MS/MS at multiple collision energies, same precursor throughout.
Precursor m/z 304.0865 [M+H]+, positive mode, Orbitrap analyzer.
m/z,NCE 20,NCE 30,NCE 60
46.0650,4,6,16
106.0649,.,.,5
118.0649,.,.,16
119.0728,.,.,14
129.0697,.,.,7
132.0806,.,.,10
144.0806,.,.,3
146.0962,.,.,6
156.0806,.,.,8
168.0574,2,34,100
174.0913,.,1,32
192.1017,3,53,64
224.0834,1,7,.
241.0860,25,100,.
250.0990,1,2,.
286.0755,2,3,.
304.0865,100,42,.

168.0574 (C9H11ClN+) becomes the base peak at high energy, while 304.0865 (C14H20Cl2NO2+) holds that role at low energy.
Peak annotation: 241.0860 C12H16ClNO2+, 192.1017 C11H14NO2+, 174.0913 C11H12NO+, 168.0574 C9H11ClN+, 132.0806 C9H10N+, 119.0728 C8H9N+, 118.0649 C8H8N+
Anyone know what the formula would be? C14H19Cl2NO2
Which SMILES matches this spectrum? c1cc(N(CCCl)CCCl)ccc1CCCC(=O)O
Proposed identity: chlorambucil
